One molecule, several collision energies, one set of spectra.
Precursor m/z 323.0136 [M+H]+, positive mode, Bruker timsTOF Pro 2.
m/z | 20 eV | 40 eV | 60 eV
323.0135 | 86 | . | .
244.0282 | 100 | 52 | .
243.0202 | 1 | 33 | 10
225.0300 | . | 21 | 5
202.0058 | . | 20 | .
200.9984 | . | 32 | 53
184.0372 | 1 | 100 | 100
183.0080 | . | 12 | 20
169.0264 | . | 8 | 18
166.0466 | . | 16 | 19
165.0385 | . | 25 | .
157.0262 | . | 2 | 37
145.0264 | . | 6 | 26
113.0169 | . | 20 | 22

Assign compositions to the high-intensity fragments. 244.0282 C10H7F3N2S+; 243.0202 C10H6F3N2S+; 113.0169 C4H5N2S+
Give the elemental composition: C11H9F3N2O2S2
Compound: N-{5-[(2,3,4-trifluorophenyl)methyl]-1,3-thiazol-2-yl}methanesulfonamide
Tentative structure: CS(=O)(=O)Nc1ncc(Cc2ccc(F)c(F)c2F)s1
